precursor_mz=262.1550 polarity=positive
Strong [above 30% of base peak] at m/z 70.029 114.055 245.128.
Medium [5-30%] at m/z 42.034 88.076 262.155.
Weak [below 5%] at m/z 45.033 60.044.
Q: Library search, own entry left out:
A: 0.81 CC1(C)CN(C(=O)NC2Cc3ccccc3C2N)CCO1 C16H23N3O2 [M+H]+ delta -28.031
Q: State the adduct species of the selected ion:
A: [M+H]+
Q: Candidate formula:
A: C14H19N3O2
Q: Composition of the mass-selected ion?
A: C14H20N3O2+
Q: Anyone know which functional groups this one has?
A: primary amine; urea; benzene ring; morpholine
Q: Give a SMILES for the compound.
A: c12ccccc1CC(NC(=O)N1CCOCC1)C2N
Q: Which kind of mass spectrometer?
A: Orbitrap ID-X, MSn scans merged into one pseudo-MS2
Q: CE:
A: NCE 15/20/40/60 merged
